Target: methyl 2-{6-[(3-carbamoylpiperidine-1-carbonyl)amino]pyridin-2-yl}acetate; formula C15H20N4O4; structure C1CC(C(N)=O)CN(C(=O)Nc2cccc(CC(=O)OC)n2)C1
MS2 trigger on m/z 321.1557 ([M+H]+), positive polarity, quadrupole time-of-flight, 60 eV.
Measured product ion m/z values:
[133.0406 100] (C7H5N2O+)
[105.0457 23] (C6H5N2+)
[106.0296 20] (C6H4NO+)
[78.0351 8] (C5H4N+)
[84.0818 7] (C5H10N+)
[151.0513 5] (C7H7N2O2+)
[112.0765 3] (C6H10NO+)
[90.0349 2] (C6H4N+)
CCS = 174.6
